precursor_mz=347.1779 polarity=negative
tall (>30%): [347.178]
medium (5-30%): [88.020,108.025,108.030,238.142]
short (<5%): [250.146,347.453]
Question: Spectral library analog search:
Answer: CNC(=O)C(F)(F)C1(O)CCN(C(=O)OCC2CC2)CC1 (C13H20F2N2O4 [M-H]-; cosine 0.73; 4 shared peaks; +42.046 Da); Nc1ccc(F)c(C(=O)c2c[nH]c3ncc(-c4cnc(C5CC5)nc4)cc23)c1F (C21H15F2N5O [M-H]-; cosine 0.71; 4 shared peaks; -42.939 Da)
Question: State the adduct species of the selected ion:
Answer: [M-H]-
Question: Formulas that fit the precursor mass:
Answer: C16H26F2N2O4 (-2.5 ppm), C14H29ClN6S (-3.2 ppm), C19H28N2O2S (-5.7 ppm), C13H27F3N2O5 (-5.8 ppm), C15H29FN4S2 (+9.8 ppm); 39 CHNOPSFCl formulas within 10 ppm
Question: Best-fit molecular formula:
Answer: C16H26F2N2O4
Question: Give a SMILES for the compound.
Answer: C1CCCCC1COC(=O)N1CCC(O)(C(F)(F)C(=O)NC)CC1
Question: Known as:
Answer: cyclohexylmethyl 4-[difluoro(methylcarbamoyl)methyl]-4-hydroxypiperidine-1-carboxylate
Question: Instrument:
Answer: Bruker timsTOF Pro 2
Question: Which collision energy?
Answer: stepped 20/40/60 eV
Question: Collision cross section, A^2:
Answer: 208.5
